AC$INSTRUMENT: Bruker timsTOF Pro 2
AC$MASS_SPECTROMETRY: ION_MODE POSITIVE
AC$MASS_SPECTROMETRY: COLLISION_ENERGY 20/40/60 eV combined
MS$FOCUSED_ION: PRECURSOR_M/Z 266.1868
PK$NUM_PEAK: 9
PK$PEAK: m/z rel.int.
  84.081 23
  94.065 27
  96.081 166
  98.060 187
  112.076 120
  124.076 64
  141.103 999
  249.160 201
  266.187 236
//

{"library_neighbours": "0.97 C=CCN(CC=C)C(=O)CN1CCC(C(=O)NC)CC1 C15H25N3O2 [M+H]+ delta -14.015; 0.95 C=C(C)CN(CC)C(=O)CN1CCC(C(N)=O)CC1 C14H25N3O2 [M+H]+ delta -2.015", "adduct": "[M+H]+", "candidate_formulas": "C7H23N9S (-0.7 ppm), C14H23N3O2 (+1.9 ppm), C12H28NO3P (-4.4 ppm), C13H28ClNO2 (-5.0 ppm), C7H20FN9O (+7.7 ppm); 7 CHNOPSFCl formulas within 10 ppm", "formula": "C14H23N3O2", "neutral_losses": "H3N (ammonia) to 249.160", "diagnostic_ions": "84.081 = tetrahydropyridinium (piperidine type)", "smiles": "C=CCN(CC=C)C(=O)CN1CCC(C(N)=O)CC1"}
